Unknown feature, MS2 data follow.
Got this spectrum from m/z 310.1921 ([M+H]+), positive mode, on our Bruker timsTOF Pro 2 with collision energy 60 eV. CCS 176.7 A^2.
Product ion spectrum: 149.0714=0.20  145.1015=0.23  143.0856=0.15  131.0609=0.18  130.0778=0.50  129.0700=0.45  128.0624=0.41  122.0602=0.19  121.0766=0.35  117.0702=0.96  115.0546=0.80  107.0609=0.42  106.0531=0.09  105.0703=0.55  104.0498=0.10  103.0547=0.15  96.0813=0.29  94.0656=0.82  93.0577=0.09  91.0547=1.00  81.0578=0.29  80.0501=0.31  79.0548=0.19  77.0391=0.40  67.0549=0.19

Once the [M+H]+ adduct is accounted for, M = 310.1921 - 1.0073 = 309.1848 Da.
16 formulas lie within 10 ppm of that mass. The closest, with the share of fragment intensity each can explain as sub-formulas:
C16H24FN3O2 -1.4 ppm, 100%
C19H23N3O +2.3 ppm, 100%
C17H28NO2P -3.0 ppm, 87%
C12H20FN9 +7.3 ppm, 96%
C16H27N3OS -8.6 ppm, 100%
Candidate C19H23N3O preferred (+2.3 ppm, RDBE 10); candidates such as C16H24FN3O2 achieve the same coverage only with more heteroatom kinds.
Interpretation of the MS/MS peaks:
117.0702 C9H9+, loss of C10H15N3O
115.0546 C9H7+, loss of C10H17N3O
105.0703 C8H9+, loss of C11H15N3O
94.0656 C6H8N+, loss of C13H16N2O
91.0547 C7H7+, loss of C12H17N3O; benzyl/tropylium
Substructure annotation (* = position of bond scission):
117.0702 *C1(*)Cc2ccccc2C1
115.0546 *C1(*)Cc2ccccc2C1
105.0703 *Cc1ccccc1C*
What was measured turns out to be CC(C)c1ncncc1C(=O)NCC1(C)Cc2ccccc2C1, i.e. C19H23N3O.
